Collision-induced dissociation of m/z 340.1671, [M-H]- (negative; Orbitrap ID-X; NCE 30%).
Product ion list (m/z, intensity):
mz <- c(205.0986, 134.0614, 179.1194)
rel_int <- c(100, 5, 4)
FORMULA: C19H23N3O3
SMILES: CC(=O)c1cccc(NC(=O)Cn2c(C)nc(C(C)(C)C)cc2=O)c1
